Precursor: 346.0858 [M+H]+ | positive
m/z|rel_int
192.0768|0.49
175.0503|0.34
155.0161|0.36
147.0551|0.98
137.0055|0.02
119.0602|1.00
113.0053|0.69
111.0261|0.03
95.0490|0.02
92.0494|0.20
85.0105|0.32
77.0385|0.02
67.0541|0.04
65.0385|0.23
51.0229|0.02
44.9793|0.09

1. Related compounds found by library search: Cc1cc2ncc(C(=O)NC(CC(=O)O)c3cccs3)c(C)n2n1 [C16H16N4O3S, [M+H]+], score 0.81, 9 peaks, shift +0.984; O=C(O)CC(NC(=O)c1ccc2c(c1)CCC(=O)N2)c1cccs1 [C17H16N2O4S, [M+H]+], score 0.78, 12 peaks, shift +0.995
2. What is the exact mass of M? 345.0783
3. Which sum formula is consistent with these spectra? C16H15N3O4S
4. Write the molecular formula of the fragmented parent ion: C16H16N3O4S+
5. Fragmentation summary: 192.0768 C9H10N3O2+, 175.0503 C9H7N2O2+, 155.0161 C7H7O2S+, 147.0551 C8H7N2O+, 119.0602 C7H7N2+, 111.0261 C6H7S+, 85.0105 C4H5S+
6. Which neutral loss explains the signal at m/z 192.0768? C7H6O2S
7. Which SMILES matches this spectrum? c12ccccc1n(CC(=O)NC(CC(=O)O)c1cccs1)c(=O)[nH]2
8. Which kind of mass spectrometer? Orbitrap ID-X, MSn scans merged into one pseudo-MS2
9. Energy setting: NCE 15/20/40/60 merged
